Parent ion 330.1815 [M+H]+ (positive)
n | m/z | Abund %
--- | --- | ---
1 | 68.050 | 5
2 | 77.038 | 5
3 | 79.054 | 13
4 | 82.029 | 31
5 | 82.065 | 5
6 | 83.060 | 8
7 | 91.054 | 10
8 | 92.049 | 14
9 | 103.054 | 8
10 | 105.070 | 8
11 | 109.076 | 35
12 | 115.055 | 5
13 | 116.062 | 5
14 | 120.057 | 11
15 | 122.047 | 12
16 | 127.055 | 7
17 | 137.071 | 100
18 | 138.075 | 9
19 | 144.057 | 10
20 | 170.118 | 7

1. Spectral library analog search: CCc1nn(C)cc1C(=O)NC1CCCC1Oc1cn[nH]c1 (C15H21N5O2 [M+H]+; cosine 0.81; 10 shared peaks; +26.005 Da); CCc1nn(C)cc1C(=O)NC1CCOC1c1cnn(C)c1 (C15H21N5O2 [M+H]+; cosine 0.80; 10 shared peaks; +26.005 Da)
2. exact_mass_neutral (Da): 329.1739
3. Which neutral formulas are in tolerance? C18H23N3O3 (+0.9 ppm), C16H28NO4P (-4.2 ppm), C15H27N3O3S (-9.4 ppm); 35 CHNOPSFCl formulas within 10 ppm
4. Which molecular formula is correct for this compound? C18H23N3O3
5. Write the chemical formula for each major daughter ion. 144.057 C8H6N3+, 137.071 C7H9N2O+, 122.047 C6H6N2O+, 120.057 C6H6N3+, 109.076 C6H9N2+, 92.049 C6H6N+, 82.029 C4H4NO+, 79.054 C6H7+
6. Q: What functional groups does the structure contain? amide; alcohol; methoxy; benzene ring; pyrrolidine; pyrazole
7. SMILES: CCc1nn(C)cc1C(=O)N1CC(O)CC1c1cccc(OC)c1
8. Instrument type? Bruker timsTOF Pro 2
9. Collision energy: 60 eV
10. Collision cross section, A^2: 178.3
